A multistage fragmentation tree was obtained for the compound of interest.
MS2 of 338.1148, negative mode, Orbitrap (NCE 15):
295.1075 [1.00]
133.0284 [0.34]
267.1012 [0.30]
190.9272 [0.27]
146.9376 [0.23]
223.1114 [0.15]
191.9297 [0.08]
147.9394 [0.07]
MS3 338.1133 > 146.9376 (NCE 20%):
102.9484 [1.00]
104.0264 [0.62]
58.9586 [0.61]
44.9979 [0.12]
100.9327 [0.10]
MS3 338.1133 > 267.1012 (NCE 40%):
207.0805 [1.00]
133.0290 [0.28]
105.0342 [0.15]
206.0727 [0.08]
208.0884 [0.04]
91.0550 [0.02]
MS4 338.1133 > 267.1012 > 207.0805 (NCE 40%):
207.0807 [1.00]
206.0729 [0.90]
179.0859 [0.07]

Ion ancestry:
C18H16N3O4- -(C3H3O2)-> C15H13N3O2-
ADDUCT: [M-H]-
FORMULA: C18H17N3O4
SMILES: c1(OC)ccc(C(CC2OC(=O)c3ccccc32)=NNC(N)=O)cc1
